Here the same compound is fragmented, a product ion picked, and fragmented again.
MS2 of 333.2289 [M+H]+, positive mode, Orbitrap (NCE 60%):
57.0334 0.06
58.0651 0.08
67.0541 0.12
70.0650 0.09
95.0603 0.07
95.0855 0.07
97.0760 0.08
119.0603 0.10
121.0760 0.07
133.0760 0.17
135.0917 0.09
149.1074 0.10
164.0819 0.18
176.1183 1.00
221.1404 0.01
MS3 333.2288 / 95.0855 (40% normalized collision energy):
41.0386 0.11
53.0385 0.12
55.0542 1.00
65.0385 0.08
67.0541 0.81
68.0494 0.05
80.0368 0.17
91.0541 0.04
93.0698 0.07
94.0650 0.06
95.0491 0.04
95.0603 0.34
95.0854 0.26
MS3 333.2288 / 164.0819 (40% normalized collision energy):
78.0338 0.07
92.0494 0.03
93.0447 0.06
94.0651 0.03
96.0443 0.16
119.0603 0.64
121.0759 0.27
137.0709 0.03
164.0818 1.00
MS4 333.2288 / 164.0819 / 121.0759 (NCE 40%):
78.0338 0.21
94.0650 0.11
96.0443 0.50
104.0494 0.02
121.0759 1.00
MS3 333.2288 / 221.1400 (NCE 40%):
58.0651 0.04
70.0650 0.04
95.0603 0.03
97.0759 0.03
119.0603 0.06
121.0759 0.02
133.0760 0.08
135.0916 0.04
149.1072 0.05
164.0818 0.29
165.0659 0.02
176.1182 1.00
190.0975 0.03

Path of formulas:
C18H29N4O2+, minus C11H18N4O2 gives C7H11+
C18H29N4O2+, minus C10H19NO gives C8H10N3O+, minus CHNO gives C7H9N2+
C18H29N4O2+, minus C7H12O gives C11H17N4O+
formula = C18H28N4O2
smiles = CN1CCN(c2cccc(C(=O)NCC3(C)CCCCO3)n2)CC1
